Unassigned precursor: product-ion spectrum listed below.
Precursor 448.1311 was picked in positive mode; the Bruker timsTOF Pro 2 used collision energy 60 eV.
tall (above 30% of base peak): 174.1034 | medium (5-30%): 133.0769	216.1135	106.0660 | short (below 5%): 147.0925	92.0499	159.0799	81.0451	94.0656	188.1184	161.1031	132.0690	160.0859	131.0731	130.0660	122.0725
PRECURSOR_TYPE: [M+H]+. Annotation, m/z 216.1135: C12H14N3O+. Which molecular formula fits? C21H23Cl2N5O2. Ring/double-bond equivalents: 12. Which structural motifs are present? amide, benzene ring, pyrazole, pyrimidine, aryl chloride. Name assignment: N-{[(3,4-dichlorophenyl)carbamoyl]methyl}-N-methyl-3-{2,5,7-trimethylpyrazolo[1,5-a]pyrimidin-6-yl}propanamide. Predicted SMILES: Cc1cc2nc(C)c(CCC(=O)N(C)CC(=O)Nc3ccc(Cl)c(Cl)c3)c(C)n2n1.
